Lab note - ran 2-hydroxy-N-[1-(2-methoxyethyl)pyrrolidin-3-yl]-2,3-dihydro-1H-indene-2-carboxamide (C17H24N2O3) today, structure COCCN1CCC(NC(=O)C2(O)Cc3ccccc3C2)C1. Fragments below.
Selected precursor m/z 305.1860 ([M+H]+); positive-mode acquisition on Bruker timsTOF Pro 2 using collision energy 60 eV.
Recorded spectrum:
ions <- data.frame(mz = c(143.0502, 139.0876, 133.0658, 128.1079, 117.0709, 115.0552, 111.0562, 105.0707, 103.0552, 96.0816, 94.0658, 91.0548, 83.0609, 81.0580, 79.0550, 77.0396, 70.0658),
  I = c(19, 51, 50, 11, 7, 100, 18, 62, 20, 62, 11, 12, 7, 4, 18, 18, 8),
  assignment = c("C10H7O+", "C7H11N2O+", "C9H9O+", "C7H14NO+", "C9H9+", "C9H7+", "C5H7N2O+", "C8H9+", "C8H7+", "C6H10N+", "C6H8N+", "C7H7+", "C4H7N2+", "C5H7N+", "C6H7+", "C6H5+", "C4H8N+"))
Collision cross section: 175.7
